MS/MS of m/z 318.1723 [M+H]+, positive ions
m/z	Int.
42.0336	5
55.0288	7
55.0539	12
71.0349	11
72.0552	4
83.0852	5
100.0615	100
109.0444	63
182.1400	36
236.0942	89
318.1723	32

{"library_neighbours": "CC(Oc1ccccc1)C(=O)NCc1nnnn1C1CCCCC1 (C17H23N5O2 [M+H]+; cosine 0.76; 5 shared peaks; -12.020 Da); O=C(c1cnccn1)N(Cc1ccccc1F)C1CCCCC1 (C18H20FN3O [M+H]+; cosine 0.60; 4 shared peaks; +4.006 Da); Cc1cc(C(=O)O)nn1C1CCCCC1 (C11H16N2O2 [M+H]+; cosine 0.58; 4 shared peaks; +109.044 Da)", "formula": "C16H20FN5O", "diagnostic_ions": "109.0444 = fluorobenzyl", "smiles": "O=C(Cc1ccc(F)cc1)NCc1nnnn1C1CCCCC1", "instrument": "Orbitrap ID-X", "collision_energy": "NCE 15/20/60 merged"}
